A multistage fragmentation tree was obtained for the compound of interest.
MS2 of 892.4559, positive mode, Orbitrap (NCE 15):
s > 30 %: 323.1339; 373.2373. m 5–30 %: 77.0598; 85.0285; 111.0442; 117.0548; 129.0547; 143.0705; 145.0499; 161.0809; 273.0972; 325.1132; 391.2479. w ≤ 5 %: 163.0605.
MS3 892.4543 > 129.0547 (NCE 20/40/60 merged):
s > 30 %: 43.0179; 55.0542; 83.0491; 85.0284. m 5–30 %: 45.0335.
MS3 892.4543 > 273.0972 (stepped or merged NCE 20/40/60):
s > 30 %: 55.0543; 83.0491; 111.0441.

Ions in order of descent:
C42H70NO19+ -(C36H61NO16)-> C6H9O3+
Adduct: [M+NH4]+
Formula: C42H66O19
Class: Organic oxygen compounds > Organooxygen compounds > Carbohydrates and carbohydrate conjugates
Smiles: COC1C(O)C(OC2CCC3(C)C(CCC45CCC6C7(COC(=O)C7)OC4(O)C6(C)CCC35)C2)OC(C)C1OC1OC(CO)C(OC2OC(CO)C(O)C(O)C2O)C(O)C1O
